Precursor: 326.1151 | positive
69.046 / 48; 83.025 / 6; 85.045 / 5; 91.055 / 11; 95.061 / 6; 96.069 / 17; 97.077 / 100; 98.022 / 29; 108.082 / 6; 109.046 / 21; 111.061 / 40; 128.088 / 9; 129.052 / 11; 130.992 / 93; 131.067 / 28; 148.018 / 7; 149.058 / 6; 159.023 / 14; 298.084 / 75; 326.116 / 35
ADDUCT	[M+H]+
NEUTRAL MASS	325.1072
FORMULA	C12H18F3N3O2S
PRECURSOR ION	C12H19F3N3O2S+
FRAGMENTS	298.084 C10H15F3N3O2S+, 131.067 C7H9F2+, 130.992 C3H3N2O2S+, 111.061 C7H8F+, 98.022 C2H3F3N+, 97.077 C5H9N2+, 96.069 C5H8N2+, 69.046 C3H5N2+
SMILES	C(C)n1cc(S(=O)(=O)NC(C2CCCC2)C(F)(F)F)cn1
INSTRUMENT	Bruker timsTOF Pro 2
COLLISION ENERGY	40 eV
CCS	173.8
